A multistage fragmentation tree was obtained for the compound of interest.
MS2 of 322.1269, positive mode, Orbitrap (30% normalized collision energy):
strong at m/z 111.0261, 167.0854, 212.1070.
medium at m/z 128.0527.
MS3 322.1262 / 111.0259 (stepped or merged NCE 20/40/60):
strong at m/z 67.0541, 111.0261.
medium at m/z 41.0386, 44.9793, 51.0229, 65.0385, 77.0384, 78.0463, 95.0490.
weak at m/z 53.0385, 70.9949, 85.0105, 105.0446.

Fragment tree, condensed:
C20H20NOS+, minus C14H13NO gives C6H7S+
1. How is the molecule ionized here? [M+H]+
2. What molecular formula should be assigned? C20H19NOS
3. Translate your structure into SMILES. c1ccsc1CCNC(=O)Cc1ccc(-c2ccccc2)cc1
